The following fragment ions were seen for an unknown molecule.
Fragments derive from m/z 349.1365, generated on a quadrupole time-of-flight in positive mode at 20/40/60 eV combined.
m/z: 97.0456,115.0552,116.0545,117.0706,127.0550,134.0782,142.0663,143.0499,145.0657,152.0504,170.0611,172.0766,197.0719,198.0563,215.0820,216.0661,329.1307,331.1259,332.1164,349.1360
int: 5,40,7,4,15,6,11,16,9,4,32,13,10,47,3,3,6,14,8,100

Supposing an [M+H]+ ion, M works out to 349.1365 - 1.0073 = 348.1292 Da.
Mass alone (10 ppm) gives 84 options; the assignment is C18H18F2N2O3, error +1.9 ppm, RDBE 10.
Product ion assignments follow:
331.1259 C18H17F2N2O2+, loss of water (H2O)
197.0719 C9H10FN2O2+, loss of C9H9FO
143.0499 C7H8FO2+, loss of C11H11FN2O
142.0663 C7H9FNO+, loss of C11H10FNO2
115.0552 C6H8FO+, loss of C12H11FN2O2
Fragment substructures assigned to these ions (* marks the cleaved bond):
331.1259 *C1C(NC(=O)c2noc3c2CCc2ccccc2-3)CCCC1(F)F
Best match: O=C(NC1CCCC(F)(F)C1O)c1noc2c1CCc1ccccc1-2 [C18H18F2N2O3]
